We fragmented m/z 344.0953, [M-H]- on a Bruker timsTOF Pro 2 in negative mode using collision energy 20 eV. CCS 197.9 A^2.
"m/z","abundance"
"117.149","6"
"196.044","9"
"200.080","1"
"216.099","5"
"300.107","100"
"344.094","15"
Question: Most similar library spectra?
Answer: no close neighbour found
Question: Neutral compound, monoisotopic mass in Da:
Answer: 345.1035
Question: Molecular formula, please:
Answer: C18H19NO4S
Question: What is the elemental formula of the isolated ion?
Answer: C18H18NO4S-
Question: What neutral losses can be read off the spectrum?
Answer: CO2 (carbon dioxide) to 300.107
Question: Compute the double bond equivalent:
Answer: 10
Question: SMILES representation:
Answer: O=C(O)c1csc(C(=O)NCC2(CO)CCC2c2ccccc2)c1
